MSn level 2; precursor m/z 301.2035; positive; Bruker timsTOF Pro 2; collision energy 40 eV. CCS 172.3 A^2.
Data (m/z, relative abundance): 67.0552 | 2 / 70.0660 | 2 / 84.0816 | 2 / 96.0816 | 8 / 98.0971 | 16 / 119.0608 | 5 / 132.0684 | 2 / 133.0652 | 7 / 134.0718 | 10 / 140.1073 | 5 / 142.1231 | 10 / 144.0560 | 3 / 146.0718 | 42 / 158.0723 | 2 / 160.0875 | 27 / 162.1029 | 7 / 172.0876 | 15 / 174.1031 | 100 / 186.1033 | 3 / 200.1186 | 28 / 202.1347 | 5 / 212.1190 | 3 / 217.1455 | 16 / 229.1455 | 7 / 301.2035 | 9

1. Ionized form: [M+H]+
2. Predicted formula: C17H24N4O
3. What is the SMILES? c1ccc2[nH]c(N3CCCN(C4CCOCC4)CC3)nc2c1
